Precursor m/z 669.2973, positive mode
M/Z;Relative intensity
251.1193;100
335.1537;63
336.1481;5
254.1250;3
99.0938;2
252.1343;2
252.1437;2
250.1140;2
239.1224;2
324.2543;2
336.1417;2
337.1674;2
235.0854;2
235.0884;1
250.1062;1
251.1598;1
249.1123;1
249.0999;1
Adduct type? [2M+H]+
Formula: C16H19FN4O3
MS2 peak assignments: 251.1193 C13H16FN2O2+
How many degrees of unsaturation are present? 9
Output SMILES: Cc1nc(CN2CCN(C(=O)COc3ccccc3F)CC2)no1
Title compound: 2-(2-fluorophenoxy)-1-{4-[(5-methyl-1,2,4-oxadiazol-3-yl)methyl]piperazin-1-yl}ethan-1-one
Instrument: Bruker timsTOF Pro 2
Collision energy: 40 eV
